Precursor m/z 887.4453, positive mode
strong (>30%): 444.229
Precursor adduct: [2M+H]+
Provide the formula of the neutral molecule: C27H29N3O3
Candidate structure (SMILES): O=C(COc1ccc(Oc2ccccn2)cc1)N1CCC2(CCN(Cc3ccccc3)C2)C1
Instrument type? Bruker timsTOF Pro 2
Which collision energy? stepped 20/40/60 eV
